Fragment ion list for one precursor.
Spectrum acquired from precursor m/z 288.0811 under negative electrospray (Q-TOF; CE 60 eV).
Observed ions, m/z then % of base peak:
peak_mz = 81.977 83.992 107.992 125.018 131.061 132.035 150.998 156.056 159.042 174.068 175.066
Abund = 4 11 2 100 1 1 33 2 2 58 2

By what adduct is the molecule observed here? [M-H]-. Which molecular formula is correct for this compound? C14H15N3O2S. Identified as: 3-ethyl-N-{4H,6H,7H-pyrano[4,3-d][1,3]thiazol-2-yl}pyridine-4-carboxamide. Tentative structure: CCc1cnccc1C(=O)Nc1nc2c(s1)COCC2.
